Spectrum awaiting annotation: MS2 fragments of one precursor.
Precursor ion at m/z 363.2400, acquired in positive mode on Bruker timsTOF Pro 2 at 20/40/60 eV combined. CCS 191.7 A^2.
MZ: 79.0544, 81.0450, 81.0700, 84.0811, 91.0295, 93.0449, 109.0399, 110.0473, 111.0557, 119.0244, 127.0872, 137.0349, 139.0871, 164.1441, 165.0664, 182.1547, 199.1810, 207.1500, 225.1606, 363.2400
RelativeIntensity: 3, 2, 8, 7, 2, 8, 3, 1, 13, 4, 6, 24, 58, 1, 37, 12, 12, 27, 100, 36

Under [M+H]+, neutral M equals 363.2400 - 1.0073 = 362.2327 Da.
Entry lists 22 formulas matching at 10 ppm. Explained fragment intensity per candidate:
C12H30N10OS +0.7 ppm, 79%
C19H30N4O3 +2.6 ppm, 100%
C13H31N8O2P +5.4 ppm, 79%
C12H27FN10O2 +6.8 ppm, 79%
Formula C19H30N4O3 matches the most product ion signal (+2.6 ppm, 7 rings plus double bonds).
Fragments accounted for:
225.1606 C12H21N2O2+, loss of C7H10N2O
207.1500 C12H19N2O+, loss of C7H12N2O2
182.1547 C11H20NO+, loss of C8H11N3O2
165.0664 C8H9N2O2+, loss of C11H22N2O
139.0871 C7H11N2O+, loss of C12H20N2O2
137.0349 C6H5N2O2+, loss of C13H26N2O
111.0557 C5H7N2O+, loss of C14H24N2O2
Proposed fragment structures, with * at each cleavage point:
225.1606 *C(=O)NC1CCN(C2CCCCC2O)CC1
207.1500 *C(=O)NC1CCN(C2CCCCC2*)CC1
182.1547 *C1CCN(C2CCCCC2O)CC1
165.0664 *C(=O)Nc1cccn(CC)c1=O
Our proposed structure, CCn1cccc(NC(=O)NC2CCN(C3CCCCC3O)CC2)c1=O, matches the formula C19H30N4O3.
